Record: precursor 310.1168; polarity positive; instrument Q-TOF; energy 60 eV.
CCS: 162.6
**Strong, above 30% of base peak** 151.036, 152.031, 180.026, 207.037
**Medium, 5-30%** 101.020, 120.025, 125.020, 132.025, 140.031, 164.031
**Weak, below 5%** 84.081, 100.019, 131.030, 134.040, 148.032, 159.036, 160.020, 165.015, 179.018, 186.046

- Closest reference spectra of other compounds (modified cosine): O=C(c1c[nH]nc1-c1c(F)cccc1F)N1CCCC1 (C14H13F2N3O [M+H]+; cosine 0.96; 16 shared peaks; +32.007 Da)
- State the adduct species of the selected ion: [M+H]+
- So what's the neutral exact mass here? 309.1089
- Which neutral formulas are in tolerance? C15H14F3N3O (+2.0 ppm), C13H19N5S2 (+4.3 ppm), C17H15N3O3 (-5.9 ppm), C12H15N5O5 (+7.1 ppm); 41 CHNOPSFCl formulas within 10 ppm
- Which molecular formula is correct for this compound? C15H14F3N3O
- How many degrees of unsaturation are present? 9
- Structure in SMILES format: O=C(c1c[nH]nc1-c1c(F)cccc1F)N1CCCC1CF
